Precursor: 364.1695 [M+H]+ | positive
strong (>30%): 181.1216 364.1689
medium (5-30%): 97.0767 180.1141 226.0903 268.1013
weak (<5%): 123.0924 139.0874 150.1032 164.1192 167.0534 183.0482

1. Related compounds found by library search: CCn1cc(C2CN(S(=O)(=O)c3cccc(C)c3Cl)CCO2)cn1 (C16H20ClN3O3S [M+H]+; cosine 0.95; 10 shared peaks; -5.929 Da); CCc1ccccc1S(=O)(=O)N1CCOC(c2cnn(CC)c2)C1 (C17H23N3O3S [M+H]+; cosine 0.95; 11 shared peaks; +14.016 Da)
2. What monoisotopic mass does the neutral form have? 363.1617
3. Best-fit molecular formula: C18H25N3O3S
4. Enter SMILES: C1C(c2cnn(CC)c2)OCCN1S(=O)(=O)c1cccc(C(C)C)c1
5. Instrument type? Bruker timsTOF Pro 2
6. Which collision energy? 20 eV
7. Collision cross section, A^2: 191.5
